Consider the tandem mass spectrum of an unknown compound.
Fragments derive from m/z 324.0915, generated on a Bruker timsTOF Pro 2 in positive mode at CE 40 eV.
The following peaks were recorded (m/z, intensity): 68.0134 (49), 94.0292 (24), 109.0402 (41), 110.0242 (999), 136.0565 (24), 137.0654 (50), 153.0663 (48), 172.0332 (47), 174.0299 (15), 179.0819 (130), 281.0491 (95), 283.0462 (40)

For [M+H]+ the neutral molecule weighs 324.0915 - 1.0073 = 323.0842.
A 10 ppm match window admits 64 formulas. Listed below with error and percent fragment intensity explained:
C10H12F3N5O4 +0.3 ppm, 97%
C15H15ClFN3O2 +1.7 ppm, 97%
C13H11F2N5O3 +3.8 ppm, 97%
C10H16Cl2FN7 +4.3 ppm, 97%
Coverage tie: C15H15ClFN3O2 and C10H12F3N5O4. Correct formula C15H15ClFN3O2, mass error +1.7 ppm, RDBE 9.
Fragment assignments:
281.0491 C13H11ClFN2O2+, loss of C2H5N
179.0819 C9H11N2O2+, loss of C6H5ClFN
137.0654 C8H8FN+, loss of C7H8ClN2O2
110.0242 C5H4NO2+, loss of C10H12ClFN2
68.0134 C3H2NO+, loss of C12H14ClFN2O
Cleavage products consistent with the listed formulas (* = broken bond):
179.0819 *CCN(CC*)C(=O)c1ncoc1C
110.0242 *C(=O)c1ncoc1C
68.0134 *c1ncoc1*
Annotation: o1cnc(C(=O)N2CCN(c3ccc(F)cc3Cl)CC2)c1C, C15H15ClFN3O2
